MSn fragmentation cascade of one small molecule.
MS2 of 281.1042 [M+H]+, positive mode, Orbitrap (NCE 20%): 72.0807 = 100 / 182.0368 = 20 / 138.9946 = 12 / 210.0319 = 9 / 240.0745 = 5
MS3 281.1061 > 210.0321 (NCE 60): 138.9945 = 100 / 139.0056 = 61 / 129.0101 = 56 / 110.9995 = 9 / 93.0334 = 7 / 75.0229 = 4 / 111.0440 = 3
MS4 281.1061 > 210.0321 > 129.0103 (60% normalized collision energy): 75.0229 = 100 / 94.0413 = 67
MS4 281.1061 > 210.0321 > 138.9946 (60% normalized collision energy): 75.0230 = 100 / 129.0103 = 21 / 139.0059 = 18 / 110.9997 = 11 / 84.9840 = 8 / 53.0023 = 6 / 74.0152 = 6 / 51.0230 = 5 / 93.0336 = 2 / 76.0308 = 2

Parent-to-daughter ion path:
C14H18ClN2O2+ -(C4H9N)-> C10H9ClNO2+ -(C3H5NO)-> C7H4ClO+
FORMULA: C14H17ClN2O2
SMILES: O=C(C(C)NC(=O)c1ccc(Cl)cc1)N1CCCC1
